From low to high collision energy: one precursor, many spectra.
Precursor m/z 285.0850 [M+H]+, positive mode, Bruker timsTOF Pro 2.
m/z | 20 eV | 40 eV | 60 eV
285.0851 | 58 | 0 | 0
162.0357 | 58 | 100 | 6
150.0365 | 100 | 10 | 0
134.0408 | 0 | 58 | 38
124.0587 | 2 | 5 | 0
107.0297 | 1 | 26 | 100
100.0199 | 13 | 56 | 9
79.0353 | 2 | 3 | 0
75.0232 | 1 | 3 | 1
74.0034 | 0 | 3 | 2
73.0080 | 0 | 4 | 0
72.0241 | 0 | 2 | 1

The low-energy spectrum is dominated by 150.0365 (C5H6F2NO2+), the high-energy spectrum by 107.0297 (C4H5F2O+).
Give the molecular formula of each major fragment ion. 150.0365 C5H6F2NO2+; 134.0408 C5H6F2NO+; 107.0297 C4H5F2O+; 100.0199 C4H3FNO+
Molecular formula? C13H11F3N2O2
SMILES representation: O=C(c1cc2cc(F)ccc2[nH]1)N1CC(O)(C(F)F)C1
